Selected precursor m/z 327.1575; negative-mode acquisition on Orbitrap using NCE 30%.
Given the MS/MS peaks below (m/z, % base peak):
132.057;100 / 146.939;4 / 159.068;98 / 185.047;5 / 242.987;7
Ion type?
[M-H]-
MolecularFormula:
C16H20N6O2
Resolved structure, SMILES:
CN1CC(CCNC(=O)Nc2cnn(-c3ccncc3)c2)CC1=O
